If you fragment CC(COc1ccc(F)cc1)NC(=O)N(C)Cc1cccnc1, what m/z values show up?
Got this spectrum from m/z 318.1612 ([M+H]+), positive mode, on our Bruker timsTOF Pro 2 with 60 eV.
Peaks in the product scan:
Dominant at m/z 80.0502 / 92.0501 / 93.0576 / 94.0654 / 107.0609 / 121.0765.
Intermediate at m/z 65.0394 / 79.0422 / 108.0682.
Minor at m/z 67.0426 / 68.0503 / 77.0392 / 78.0349 / 82.0660 / 83.0296 / 95.0295 / 104.0498 / 121.0398 / 123.0922 / 125.0406.
